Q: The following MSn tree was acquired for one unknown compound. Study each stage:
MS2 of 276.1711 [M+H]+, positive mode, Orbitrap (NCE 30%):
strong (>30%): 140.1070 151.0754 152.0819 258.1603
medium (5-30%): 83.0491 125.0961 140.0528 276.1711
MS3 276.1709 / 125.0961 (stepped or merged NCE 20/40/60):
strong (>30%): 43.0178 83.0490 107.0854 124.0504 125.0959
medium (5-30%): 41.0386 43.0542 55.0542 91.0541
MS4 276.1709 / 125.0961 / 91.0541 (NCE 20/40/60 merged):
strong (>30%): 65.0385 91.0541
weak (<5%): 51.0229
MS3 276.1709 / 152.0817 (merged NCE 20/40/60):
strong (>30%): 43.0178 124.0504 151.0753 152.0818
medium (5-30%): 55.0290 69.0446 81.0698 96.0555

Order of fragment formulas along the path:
C15H22N3O2+, minus C7H9N3O gives C8H13O+, minus CH6O gives C7H7+
C15H22N3O2+, minus C8H12O gives C7H10N3O+
1. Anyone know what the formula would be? C15H21N3O2
2. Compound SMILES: CCc1[nH]nc(NC(=O)c2cc(C(C)C)oc2C)c1C
